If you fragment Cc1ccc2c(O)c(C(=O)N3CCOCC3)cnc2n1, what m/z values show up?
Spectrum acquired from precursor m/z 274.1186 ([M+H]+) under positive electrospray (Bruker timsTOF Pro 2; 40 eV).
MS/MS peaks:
104.0507 (6), 131.0612 (16, C8H7N2+), 159.0558 (35, C9H7N2O+), 187.0509 (100, C10H7N2O2+)
